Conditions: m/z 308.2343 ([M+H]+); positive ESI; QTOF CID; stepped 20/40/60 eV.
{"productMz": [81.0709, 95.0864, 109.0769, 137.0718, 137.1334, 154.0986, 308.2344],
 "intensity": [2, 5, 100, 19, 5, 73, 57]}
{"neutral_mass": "307.2260", "candidate_formulas": "C10H29N9S (+1.2 ppm), C17H29N3O2 (+3.4 ppm), C12H27F2N7 (-8.4 ppm), C10H26FN9O (+8.4 ppm), C22H29N (-9.7 ppm); 10 CHNOPSFCl formulas within 10 ppm", "formula": "C17H29N3O2", "groups": "amide, alcohol, pyrazole", "smiles": "Cc1n[nH]c(C)c1CC(=O)NC1(CO)CC(C)CC(C)(C)C1"}
